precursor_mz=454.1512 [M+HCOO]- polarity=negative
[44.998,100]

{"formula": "C23H23NO6", "precursor_ion": "C24H24NO8-", "rdbe": "13", "class": "Organoheterocyclic compounds > Benzopyrans > 1-benzopyrans", "groups": "amide; methoxy; benzene ring", "smiles": "COc1ccc2c(=O)c(Oc3ccc(C(=O)NCC4CCCO4)cc3)c(C)oc2c1", "instrument": "Orbitrap ID-X", "collision_energy": "stepped or merged NCE 20/30/60"}
